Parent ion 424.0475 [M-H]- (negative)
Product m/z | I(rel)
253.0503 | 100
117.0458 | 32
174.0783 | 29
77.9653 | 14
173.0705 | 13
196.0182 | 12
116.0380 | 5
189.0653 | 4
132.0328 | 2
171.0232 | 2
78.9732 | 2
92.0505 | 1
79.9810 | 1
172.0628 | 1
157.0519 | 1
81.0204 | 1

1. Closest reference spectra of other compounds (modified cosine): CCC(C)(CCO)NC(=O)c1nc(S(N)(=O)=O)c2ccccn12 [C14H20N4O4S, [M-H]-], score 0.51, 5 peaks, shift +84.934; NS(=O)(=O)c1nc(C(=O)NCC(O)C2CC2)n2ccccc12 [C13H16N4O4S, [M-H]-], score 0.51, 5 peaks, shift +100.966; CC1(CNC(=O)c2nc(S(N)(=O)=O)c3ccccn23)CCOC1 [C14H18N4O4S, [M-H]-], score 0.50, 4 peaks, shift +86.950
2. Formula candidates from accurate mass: C14H20NO10PS (+0.5 ppm), C15H13F2N7O2S2 (+1.8 ppm), C19H8N9O2P (+2.2 ppm); 126 CHNOPSFCl formulas within 5 ppm
3. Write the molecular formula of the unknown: C15H13F2N7O2S2
4. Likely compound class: Benzenoids > Benzene and substituted derivatives > Benzenesulfonamides
5. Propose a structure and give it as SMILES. Nc1nc(Nc2ccc(S(N)(=O)=O)cc2)nn1C(=S)Nc1c(F)cccc1F
6. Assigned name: Cdk1/2 Inhibitor III
7. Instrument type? Orbitrap ID-X, MSn scans merged into one pseudo-MS2
8. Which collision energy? stepped or merged NCE 15/20/40/60
